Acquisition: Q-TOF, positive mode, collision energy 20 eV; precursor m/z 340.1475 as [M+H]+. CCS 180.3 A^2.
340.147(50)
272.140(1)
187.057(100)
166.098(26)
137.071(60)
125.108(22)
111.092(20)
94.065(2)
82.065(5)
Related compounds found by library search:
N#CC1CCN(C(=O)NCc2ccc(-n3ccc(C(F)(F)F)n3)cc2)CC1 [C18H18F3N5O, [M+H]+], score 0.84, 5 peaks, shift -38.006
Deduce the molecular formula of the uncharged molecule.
C16H19F2N3O3
Precursor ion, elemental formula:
C16H20F2N3O3+
Assign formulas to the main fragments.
187.057 C9H9F2O2+, 137.071 C7H9N2O+, 125.108 C7H13N2+
Candidate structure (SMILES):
COc1cc(CNC(=O)N2CCC(C#N)CC2)ccc1OC(F)F
Annotated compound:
4-cyano-N-{[4-(difluoromethoxy)-3-methoxyphenyl]methyl}piperidine-1-carboxamide
